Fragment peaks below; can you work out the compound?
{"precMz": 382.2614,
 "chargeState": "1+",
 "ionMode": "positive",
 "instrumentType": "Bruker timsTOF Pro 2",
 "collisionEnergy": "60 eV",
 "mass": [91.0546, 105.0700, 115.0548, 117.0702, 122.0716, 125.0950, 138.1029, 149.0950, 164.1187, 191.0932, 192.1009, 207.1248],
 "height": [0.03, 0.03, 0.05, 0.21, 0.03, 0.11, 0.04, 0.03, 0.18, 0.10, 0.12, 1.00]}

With [M+H]+ as the ion type, we get M = 382.2614 - 1.0073 = 381.2541.
There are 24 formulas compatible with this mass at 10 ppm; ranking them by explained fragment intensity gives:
C19H32FN5O2 +0.3 ppm, 100%
C22H31N5O +3.3 ppm, 100%
C19H35N5OS -5.5 ppm, 100%
C22H39NS2 +4.5 ppm, 77%
C14H33ClFN9 +2.6 ppm, 71%
Rather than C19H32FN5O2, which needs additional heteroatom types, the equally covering C22H31N5O is selected (+3.3 ppm, RDBE 10).
Sub-formulas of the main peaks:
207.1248 C10H15N4O+, loss of C12H17N
192.1009 C9H12N4O+, loss of C13H20N
191.0932 C9H11N4O+, loss of C13H21N
164.1187 C9H14N3+, loss of C13H18N2O
138.1029 C7H12N3+, loss of C15H20N2O
117.0702 C9H9+, loss of C13H23N5O
115.0548 C9H7+, loss of C13H25N5O
105.0700 C8H9+, loss of C14H23N5O
91.0546 C7H7+, loss of C15H25N5O; benzyl/tropylium
The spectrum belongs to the C22H31N5O compound CC(C)c1nc2n(n1)CC(NC(=O)N1CCc3ccccc3C(C)(C)C1)CC2.
